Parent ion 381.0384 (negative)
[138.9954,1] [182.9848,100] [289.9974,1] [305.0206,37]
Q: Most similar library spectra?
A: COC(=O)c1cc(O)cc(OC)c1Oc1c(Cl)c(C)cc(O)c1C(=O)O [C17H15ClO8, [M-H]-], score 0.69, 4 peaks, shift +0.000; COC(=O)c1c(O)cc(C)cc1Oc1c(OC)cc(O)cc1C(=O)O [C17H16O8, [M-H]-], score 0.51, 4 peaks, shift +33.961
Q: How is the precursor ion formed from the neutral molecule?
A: [M-H]-
Q: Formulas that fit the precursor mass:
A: C17H15ClO8 (+0.3 ppm), C12H12ClN8O3P (-0.5 ppm), C16H15O9P (+0.8 ppm), C11H8ClFN10O3 (+0.9 ppm), C24H11FO2S (-1.8 ppm); 105 CHNOPSFCl formulas within 5 ppm
Q: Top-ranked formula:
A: C17H15ClO8
Q: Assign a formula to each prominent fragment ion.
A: 182.9848 C8H4ClO3-
Q: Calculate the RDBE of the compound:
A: 10
Q: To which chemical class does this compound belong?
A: Benzenoids > Benzene and substituted derivatives > Diphenylethers
Q: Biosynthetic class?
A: Polyketides / Diphenyl ethers (DPEs) / Fungal DPEs
Q: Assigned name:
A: Isodihydromaldoxin
Q: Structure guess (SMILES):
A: O=C(O)c1c(Oc2c(OC)cc(O)cc2C(=O)OC)cc(C)c(Cl)c1O
Q: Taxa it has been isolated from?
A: Aspergillus flavipes
Q: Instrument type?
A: Orbitrap ID-X
Q: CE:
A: 20% (normalized)
